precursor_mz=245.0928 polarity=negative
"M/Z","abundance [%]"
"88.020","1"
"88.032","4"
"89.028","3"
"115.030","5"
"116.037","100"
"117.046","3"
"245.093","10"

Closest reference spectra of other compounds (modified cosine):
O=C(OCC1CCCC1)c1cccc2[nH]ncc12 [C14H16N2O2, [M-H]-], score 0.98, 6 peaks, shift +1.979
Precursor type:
[M-H]-
What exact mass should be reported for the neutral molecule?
246.1004
State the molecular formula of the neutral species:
C13H14N2O3
Formula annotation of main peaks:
115.030 C7H3N2-
Suggested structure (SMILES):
O=C(OCC1CCCO1)c1cccc2[nH]ncc12
Name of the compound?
(oxolan-2-yl)methyl 1H-indazole-4-carboxylate
Instrument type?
Bruker timsTOF Pro 2
Collision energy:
40 eV
CCS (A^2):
158.3
